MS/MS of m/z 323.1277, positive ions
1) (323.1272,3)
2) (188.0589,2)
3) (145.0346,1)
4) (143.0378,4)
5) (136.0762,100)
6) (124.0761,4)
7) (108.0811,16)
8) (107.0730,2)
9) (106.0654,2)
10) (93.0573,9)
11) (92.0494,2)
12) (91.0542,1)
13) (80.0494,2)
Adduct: [M+H]+
Neutral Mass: 322.1197
Candidate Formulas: C8H18F4N6OS (+1.6 ppm), C15H19ClN4O2 (+2.4 ppm), C12H23ClN4O2S (-8.1 ppm); 58 CHNOPSFCl formulas within 10 ppm
Formula: C15H19ClN4O2
Rdbe: 8
Groups: amide; pyridine; pyrazole; aryl chloride
Smiles: Cc1cc(C)c(CNC(=O)Cn2nc(C)c(Cl)c2C)c(=O)[nH]1
Instrument: Bruker timsTOF Pro 2
Collision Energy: stepped 20/40/60 eV
Ccs: 175.9
